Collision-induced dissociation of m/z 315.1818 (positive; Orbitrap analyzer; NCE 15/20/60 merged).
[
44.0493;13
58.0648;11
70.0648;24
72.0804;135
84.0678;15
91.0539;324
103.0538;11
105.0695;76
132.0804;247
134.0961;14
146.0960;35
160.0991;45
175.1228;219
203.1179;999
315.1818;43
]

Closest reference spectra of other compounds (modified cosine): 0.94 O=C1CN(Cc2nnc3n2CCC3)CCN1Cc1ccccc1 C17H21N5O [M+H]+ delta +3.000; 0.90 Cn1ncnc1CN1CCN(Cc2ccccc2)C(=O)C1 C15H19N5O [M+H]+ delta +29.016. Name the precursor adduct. [M+H]+. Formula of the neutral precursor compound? C17H22N4O2. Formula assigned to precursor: C17H23N4O2+. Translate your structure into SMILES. CC(C)c1noc(CN2CCN(Cc3ccccc3)C(=O)C2)n1.
